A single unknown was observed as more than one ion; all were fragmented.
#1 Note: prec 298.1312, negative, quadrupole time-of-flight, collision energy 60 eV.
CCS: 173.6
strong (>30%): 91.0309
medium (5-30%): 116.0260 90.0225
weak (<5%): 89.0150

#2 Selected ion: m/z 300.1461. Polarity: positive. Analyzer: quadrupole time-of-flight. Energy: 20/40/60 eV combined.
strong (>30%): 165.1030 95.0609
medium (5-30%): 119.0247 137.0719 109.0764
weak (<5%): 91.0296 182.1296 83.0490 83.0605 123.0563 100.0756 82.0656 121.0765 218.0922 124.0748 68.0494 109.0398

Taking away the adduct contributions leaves 299.1385 from 298.1312 as [M-H]-, 299.1388 from 300.1461 as [M+H]+.
FORMULA: C15H17N5O2
FRAGMENTS: from the [M+H]+ precursor, 165.1030 C9H13N2O+; 137.0719 C7H9N2O+; 119.0247 C6H3N2O+; 109.0764 C6H9N2+; 95.0609 C5H7N2+
SMILES: Cn1cc(C2OCCCC2NC(=O)c2c[nH]c(C#N)c2)cn1
